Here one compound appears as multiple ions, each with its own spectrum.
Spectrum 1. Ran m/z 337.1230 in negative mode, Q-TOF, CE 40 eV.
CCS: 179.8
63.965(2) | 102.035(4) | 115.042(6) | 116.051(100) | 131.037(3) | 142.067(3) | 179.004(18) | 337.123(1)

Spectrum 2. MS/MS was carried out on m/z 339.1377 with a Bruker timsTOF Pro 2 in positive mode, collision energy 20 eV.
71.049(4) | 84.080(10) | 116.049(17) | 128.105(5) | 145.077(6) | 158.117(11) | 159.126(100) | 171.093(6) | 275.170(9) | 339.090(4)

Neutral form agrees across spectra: 338.1303 from 337.1230 as [M-H]-, 338.1304 from 339.1377 as [M+H]+.
Anyone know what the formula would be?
C16H22N2O4S
Fragment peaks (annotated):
from the [M-H]- precursor, 179.004 C8H5NO2S-; 116.051 C8H6N-; 102.035 C7H4N-
Structure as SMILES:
COCC1CN(S(=O)(=O)Cc2cccc(C#N)c2)CC(C)(C)O1
